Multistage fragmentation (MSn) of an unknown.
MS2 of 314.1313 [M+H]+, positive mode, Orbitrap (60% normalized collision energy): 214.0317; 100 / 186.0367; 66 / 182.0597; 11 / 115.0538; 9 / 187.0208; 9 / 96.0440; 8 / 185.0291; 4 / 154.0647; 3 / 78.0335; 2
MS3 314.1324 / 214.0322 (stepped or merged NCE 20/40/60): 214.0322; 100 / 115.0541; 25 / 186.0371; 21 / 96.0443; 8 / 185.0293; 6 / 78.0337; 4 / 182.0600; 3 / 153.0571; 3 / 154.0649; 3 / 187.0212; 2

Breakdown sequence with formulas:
C17H20N3OS+, minus C5H12N2 gives C12H8NOS+
1. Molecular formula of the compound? C17H19N3OS
2. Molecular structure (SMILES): c1(C(=O)N2CCN(C)CC2)cccnc1Sc1ccccc1
